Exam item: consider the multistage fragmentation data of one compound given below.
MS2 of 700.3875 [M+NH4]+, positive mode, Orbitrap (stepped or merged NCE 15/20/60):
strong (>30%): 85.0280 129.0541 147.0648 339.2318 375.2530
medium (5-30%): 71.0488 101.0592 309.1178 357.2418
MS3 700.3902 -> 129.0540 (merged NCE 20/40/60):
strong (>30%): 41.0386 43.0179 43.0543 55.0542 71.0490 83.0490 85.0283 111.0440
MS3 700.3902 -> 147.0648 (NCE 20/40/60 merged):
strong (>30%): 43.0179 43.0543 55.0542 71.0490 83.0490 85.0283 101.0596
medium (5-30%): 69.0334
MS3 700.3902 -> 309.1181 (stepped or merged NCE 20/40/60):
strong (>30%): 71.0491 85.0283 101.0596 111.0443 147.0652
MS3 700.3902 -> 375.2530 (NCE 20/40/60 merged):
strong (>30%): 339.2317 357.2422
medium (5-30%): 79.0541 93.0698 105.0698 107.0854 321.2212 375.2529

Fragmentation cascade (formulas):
C35H58NO13+ -(C29H49NO10)-> C6H9O3+
C35H58NO13+ -(C29H47NO9)-> C6H11O4+
C35H58NO13+ -(C23H37NO4)-> C12H21O9+
C35H58NO13+ -(C12H23NO9)-> C23H35O4+
{"formula": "C35H54O13", "smiles": "CC1OC(OC2CCC3(C)C(CCC4C3CCC3(C)C(C5=CC(=O)OC5)CCC43O)C2)C(OC2OC(CO)C(O)C(O)C2O)C(O)C1O", "reported_from": "Digitalis lanata"}
